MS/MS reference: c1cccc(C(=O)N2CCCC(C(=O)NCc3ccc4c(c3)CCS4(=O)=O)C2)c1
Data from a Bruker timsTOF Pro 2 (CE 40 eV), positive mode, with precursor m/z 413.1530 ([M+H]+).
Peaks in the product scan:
(105.034 100%) C7H5O+;
(77.039 12%) C6H5+;
(188.107 11%) C12H14NO+;
(216.103 7%) C13H14NO2+;
(181.032 6%) C9H9O2S+;
(163.022 4%) C9H7OS+;
(291.116 3%) C15H19N2O2S+
CCS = 185.0
